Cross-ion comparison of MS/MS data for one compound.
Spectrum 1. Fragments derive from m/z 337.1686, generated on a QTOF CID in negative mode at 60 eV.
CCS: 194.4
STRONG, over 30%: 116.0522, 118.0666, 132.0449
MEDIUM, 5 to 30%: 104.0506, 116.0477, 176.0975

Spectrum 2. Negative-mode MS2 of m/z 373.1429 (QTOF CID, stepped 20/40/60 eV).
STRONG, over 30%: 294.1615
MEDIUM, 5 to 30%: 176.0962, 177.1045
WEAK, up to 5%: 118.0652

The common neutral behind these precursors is 338.1759 from 337.1686 as [M-H]-, 338.1735 from 373.1429 as [M+Cl]-.
Question: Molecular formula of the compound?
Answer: C19H22N4O2
Question: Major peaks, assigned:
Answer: from the [M+Cl]- precursor, 294.1615 C18H20N3O-; 118.0652 C8H8N-
Question: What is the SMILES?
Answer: c12ccccc1CCN2Cc1ccc(NC(=O)C(C)NC(N)=O)cc1
Question: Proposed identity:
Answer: 2-(carbamoylamino)-N-{4-[(2,3-dihydro-1H-indol-1-yl)methyl]phenyl}propanamide
